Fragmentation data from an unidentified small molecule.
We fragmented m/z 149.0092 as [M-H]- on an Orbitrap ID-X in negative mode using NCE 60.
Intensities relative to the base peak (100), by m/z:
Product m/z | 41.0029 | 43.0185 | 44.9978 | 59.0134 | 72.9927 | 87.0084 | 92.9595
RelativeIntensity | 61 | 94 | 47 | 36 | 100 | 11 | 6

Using [M-H]-, the arithmetic 149.0092 + 1.0073 gives 150.0165 Da for M.
Only C4H6O6 satisfies the 5 ppm criterion, deviating by +0.3 ppm (RDBE 2).
Taking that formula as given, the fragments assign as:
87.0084 C3H3O3-, loss of CH2O3
72.9927 C2HO3-, loss of C2H4O3
59.0134 C2H3O2-, loss of C2H2O4; acetate or sugar cross-ring ion
44.9978 CHO2-, loss of C3H4O4
43.0185 C2H3O-, loss of C2H2O5
41.0029 C2HO-, loss of C2H4O5
Biosynthetic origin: Fatty acids / Fatty Acids and Conjugates
Which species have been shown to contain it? Punica granatum, Vitis vinifera, Tamarindus indica, Phaseolus vulgaris and 2 more
Solution: Tartaric acid (C4H6O6), SMILES O=C(O)C(O)C(O)C(=O)O.
